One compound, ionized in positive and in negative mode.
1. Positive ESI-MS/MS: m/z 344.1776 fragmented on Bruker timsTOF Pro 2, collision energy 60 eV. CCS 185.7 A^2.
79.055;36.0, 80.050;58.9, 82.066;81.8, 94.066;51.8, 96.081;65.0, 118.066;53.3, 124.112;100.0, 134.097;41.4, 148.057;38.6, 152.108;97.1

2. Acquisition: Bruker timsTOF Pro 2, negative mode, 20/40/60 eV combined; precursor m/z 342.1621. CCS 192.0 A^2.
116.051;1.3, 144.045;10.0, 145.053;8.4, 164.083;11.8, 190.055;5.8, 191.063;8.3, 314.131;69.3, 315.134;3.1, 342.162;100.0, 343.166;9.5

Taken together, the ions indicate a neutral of 343.1703 from 344.1776 as [M+H]+, 343.1694 from 342.1621 as [M-H]-.
Formula	C19H22FN3O2
Fragments	from the [M-H]- precursor, 314.131 C17H17FN3O2-; 191.063 C10H8FN2O-; 190.055 C10H7FN2O-; 144.045 C9H6NO-
Smiles	O=C(Nc1noc(-c2ccccc2F)c1C)C1CCN(C2CC2)CC1
Name	1-cyclopropyl-N-[5-(2-fluorophenyl)-4-methyl-1,2-oxazol-3-yl]piperidine-4-carboxamide
